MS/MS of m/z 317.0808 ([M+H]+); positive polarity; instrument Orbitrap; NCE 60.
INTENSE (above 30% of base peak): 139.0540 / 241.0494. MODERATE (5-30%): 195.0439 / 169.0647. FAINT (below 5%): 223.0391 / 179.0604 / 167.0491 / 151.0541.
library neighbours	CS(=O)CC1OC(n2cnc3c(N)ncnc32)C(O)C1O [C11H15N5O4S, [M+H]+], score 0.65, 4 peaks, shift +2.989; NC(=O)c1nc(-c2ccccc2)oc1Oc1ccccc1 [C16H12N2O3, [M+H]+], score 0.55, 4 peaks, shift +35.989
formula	C20H12O4
fragments	241.0494 C14H9O4+, 195.0439 C13H7O2+, 169.0647 C12H9O+
smiles	O=C(Oc1ccccc1)c1cc2c(ccc3ccccc32)oc1=O
